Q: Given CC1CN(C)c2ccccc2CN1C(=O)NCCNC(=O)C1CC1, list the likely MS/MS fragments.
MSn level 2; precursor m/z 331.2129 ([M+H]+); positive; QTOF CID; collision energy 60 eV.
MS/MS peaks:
mz_array: [91.055,118.066,120.082,121.089,134.097,144.081,145.088,148.113]
intensity_array: [19.4,24.4,37.1,26.9,100.0,35.0,53.3,38.8]
